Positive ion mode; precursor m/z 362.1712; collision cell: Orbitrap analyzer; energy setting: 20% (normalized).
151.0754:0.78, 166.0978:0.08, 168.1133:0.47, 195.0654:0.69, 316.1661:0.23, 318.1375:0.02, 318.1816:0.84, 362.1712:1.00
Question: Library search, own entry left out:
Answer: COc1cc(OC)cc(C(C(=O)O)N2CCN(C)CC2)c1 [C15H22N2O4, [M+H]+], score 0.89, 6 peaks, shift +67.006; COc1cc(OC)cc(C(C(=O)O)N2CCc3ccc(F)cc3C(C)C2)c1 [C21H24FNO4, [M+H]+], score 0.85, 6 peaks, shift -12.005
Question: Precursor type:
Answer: [M+H]+
Question: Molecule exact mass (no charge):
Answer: 361.1638
Question: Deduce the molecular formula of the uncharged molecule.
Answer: C18H23N3O5
Question: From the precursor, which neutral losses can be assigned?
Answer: CO2 (carbon dioxide) to 318.1816
Question: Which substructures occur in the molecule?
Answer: carboxylic acid, methoxy, tertiary amine, benzene ring, piperidine
Question: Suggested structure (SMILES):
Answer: COc1cc(OC)cc(C(C(=O)O)N2CCCC(c3nc(C)no3)C2)c1
